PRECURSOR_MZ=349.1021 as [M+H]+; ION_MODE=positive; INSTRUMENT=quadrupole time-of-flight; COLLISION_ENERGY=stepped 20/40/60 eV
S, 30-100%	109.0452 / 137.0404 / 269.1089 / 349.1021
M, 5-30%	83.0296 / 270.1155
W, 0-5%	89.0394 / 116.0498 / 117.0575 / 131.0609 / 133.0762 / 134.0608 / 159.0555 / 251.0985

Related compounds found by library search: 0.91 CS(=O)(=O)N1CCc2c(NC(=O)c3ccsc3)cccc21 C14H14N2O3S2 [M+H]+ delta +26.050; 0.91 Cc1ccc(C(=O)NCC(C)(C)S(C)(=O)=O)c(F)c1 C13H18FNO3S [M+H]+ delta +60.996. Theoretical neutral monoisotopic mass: 348.0944. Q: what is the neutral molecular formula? C17H17FN2O3S. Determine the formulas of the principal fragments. 269.1089 C16H14FN2O+; 137.0404 C8H6FO+; 131.0609 C8H7N2+; 109.0452 C7H6F+. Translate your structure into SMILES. Cc1cc(C(=O)Nc2cccc3c2CCN3S(C)(=O)=O)ccc1F.
